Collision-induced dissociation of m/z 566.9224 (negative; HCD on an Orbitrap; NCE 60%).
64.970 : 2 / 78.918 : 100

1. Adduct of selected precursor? [M+HCOO]-
2. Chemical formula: C20H16Br2N2O3S
3. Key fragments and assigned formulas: 78.918 Br-
4. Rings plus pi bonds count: 13
5. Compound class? Benzene and substituted derivatives / Anilides
6. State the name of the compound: RS-1
7. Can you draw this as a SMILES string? O=C(Nc1ccc(Br)cc1)c1ccc(Br)c(S(=O)(=O)NCc2ccccc2)c1
